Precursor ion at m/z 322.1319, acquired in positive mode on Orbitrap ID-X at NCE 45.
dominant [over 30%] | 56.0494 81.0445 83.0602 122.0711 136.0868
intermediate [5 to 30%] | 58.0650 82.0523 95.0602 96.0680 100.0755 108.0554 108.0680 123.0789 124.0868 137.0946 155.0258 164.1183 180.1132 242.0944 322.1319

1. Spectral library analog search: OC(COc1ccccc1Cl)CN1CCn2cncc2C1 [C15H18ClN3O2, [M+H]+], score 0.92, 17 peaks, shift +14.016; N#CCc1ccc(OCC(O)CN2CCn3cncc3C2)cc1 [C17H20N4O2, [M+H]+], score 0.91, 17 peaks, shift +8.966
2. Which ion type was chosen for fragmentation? [M+H]+
3. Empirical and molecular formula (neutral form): C16H20ClN3O2
4. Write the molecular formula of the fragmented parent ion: C16H21ClN3O2+
5. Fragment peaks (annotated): 136.0868 C7H10N3+; 122.0711 C6H8N3+; 81.0445 C4H5N2+
6. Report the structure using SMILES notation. Cc1ccc(Cl)c(OCC(O)CN2CCn3cncc3C2)c1
